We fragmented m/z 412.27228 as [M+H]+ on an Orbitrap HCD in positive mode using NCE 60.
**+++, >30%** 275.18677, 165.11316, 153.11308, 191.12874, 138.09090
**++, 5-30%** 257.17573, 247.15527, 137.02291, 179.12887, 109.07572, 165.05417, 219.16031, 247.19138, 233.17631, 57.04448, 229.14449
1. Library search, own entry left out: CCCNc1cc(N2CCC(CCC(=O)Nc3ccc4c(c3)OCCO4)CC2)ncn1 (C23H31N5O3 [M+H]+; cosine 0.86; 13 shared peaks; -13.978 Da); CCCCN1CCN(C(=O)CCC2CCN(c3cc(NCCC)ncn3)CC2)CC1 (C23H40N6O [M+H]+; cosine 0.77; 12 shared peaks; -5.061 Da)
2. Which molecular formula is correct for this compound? C23H33N5O2
3. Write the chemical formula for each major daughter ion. 275.18677 C15H23N4O+; 191.12874 C10H15N4+; 165.11316 C8H13N4+; 153.11308 C7H13N4+; 138.09090 C8H12NO+
4. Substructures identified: amide, benzene ring, piperidine, pyrimidine
5. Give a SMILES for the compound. C1CN(c2cc(NCCC)ncn2)CCC1CCC(=O)Nc1ccc(OCC)cc1
